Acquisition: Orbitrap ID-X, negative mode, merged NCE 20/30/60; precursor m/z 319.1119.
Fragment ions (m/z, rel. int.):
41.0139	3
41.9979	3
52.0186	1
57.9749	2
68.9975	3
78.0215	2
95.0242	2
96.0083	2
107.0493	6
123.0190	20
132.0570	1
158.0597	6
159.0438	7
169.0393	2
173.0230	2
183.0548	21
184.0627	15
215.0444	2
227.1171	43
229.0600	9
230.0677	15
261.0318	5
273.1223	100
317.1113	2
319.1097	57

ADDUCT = [M-H]-
FORMULA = C16H20N2O3S
SMILES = CCCOc1ccc(Cc2c(O)nc(SC)[nH]c2=O)cc1C
NAME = 5-(3-methyl-4-propoxybenzyl)-2-(methylsulfanyl)-4,6-pyrimidinediol
